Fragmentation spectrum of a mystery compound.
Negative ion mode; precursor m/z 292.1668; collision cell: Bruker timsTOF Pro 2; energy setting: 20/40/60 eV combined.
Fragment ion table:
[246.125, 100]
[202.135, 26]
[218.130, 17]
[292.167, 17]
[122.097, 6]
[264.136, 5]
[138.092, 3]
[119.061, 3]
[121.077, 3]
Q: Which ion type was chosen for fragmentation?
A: [M-H]-
Q: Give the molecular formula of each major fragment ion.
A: 264.136 C13H18N3O3-, 246.125 C13H16N3O2-, 218.130 C12H16N3O-, 202.135 C12H16N3-, 122.097 C8H12N-
Q: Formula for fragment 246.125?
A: C13H16N3O2-
Q: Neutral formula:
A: C15H23N3O3
Q: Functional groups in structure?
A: ester; amide; imidazole
Q: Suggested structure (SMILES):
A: CCOC(=O)C(NC(=O)C1CCn2cncc2C1)C(C)C
